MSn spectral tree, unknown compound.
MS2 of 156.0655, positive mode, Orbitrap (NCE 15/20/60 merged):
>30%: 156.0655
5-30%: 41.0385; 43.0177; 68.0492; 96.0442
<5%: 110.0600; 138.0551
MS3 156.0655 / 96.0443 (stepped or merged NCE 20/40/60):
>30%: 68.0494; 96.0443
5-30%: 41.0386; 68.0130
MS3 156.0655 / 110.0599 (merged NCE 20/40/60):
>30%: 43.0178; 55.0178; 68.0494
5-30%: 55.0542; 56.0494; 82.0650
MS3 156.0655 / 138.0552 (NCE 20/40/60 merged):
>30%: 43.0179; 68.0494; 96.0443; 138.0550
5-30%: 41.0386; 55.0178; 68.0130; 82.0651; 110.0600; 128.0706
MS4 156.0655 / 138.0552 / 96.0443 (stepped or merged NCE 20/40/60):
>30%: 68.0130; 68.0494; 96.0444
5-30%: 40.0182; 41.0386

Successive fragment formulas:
C7H10NO3+, minus C2H4O2 gives C5H6NO+
C7H10NO3+, minus CH2O2 gives C6H8NO+
C7H10NO3+, minus H2O gives C7H8NO2+, minus C2H2O gives C5H6NO+
adduct: [M+H]+
formula: C7H9NO3
smiles: CCc1nc(C(=O)O)c(C)o1
